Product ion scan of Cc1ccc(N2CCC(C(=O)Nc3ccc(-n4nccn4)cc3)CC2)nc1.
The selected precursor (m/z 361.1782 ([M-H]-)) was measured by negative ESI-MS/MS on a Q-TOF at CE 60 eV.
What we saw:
<mz>104.0381 105.0457 107.0615 131.0481 132.0563 158.0353 159.0675</mz>
<intensity>3 18 30 7 7 3 100</intensity>
Ion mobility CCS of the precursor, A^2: 200.5
